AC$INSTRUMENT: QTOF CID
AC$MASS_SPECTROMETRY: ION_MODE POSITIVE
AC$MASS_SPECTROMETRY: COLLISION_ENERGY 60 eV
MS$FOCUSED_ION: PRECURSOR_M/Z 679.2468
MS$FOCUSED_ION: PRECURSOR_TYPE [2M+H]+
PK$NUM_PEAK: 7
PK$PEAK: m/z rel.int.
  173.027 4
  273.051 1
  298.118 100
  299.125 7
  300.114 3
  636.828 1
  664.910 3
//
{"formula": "C16H16F3N3O2"}
